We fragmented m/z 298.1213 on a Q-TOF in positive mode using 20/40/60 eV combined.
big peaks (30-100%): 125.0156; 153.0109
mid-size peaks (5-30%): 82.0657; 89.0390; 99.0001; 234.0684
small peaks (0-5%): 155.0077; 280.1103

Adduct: [M+H]+
Neutral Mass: 297.1132
Formula: C15H20ClNO3
Diagnostic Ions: 125.0156 = chlorobenzyl
Smiles: CCOC1CC(O)(CNC(=O)c2cccc(C)c2Cl)C1
